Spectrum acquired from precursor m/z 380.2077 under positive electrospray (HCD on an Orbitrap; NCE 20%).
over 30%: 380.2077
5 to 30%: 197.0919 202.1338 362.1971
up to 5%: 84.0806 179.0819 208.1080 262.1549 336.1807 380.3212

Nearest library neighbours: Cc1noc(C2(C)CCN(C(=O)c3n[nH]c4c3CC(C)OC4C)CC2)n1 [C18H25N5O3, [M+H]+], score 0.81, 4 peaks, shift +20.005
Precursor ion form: [M+H]+
What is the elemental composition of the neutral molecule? C21H25N5O2
Assign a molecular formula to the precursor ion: C21H26N5O2+
What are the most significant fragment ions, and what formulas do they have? 362.1971 C21H24N5O+; 262.1549 C14H20N3O2+; 202.1338 C12H16N3+; 179.0819 C9H11N2O2+
SMILES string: CC1Cc2c(C(=O)N3CCC(c4c[nH]c5ncccc45)CC3)n[nH]c2C(C)O1
